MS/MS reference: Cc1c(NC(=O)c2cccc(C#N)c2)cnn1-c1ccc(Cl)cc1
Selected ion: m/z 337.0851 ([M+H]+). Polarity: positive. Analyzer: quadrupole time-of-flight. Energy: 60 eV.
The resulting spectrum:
strong (>30%): 102.0340 [C7H4N+]
medium (5-30%): 75.0228 [C6H3+] 110.9998 [C6H4Cl+] 130.0290 [C8H4NO+] 130.0407
weak (<5%): 74.0151 [C6H2+] 76.0179 129.0581 152.0268 155.0607 [C10H7N2+]
